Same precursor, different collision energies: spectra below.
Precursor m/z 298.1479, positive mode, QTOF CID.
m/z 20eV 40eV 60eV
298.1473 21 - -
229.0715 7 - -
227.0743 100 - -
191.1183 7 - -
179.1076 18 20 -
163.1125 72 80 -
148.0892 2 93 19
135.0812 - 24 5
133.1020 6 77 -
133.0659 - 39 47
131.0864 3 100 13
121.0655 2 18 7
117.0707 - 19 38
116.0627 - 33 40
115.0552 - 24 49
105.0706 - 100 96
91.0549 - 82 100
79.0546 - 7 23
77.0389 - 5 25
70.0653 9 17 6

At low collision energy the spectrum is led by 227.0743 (C11H15O3S+); at high energy, 91.0549 (C7H7+) takes over.
Anyone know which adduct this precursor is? [M+H]+
Fragment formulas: 227.0743 C11H15O3S+; 163.1125 C11H15O+; 148.0892 C10H12O+; 133.1020 C10H13+; 131.0864 C10H11+; 121.0655 C8H9O+; 117.0707 C9H9+; 105.0706 C8H9+
Assigned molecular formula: C15H23NO3S
Putative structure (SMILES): C1CCN(S(=O)(=O)c2cc(C(C)C)c(OC)cc2C)C1
